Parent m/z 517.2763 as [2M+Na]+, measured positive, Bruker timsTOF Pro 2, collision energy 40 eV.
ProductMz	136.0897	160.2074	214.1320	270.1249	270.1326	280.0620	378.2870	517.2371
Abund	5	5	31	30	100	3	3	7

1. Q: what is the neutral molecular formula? C12H17N5O
2. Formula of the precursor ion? C24H34N10NaO2+
3. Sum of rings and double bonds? 7
4. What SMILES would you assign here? CN(C(=O)Cn1cnc(C#N)n1)C1CCCCC1
